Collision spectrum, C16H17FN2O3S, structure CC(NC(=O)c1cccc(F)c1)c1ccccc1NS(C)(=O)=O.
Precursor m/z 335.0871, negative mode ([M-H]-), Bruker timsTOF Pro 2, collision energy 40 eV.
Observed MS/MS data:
76.970 : 10, 78.985 : 22, 116.051 : 15, 118.066 : 19, 138.036 : 100, 170.028 : 8, 196.043 : 94
Collision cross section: 174.8
